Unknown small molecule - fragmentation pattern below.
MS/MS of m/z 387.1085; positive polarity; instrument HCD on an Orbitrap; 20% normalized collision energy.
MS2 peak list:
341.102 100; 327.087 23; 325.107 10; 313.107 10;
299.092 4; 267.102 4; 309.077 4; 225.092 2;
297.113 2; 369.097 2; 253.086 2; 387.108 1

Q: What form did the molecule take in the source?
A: [M+H]+
Q: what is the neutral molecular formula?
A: C20H18O8
Q: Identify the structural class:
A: Benzene and substituted derivatives / Biphenyls and derivatives
Q: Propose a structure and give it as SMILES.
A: COc1c(C2=CC(=O)CC(OC)C(=O)O2)cc(O)c(-c2ccc(O)cc2)c1O
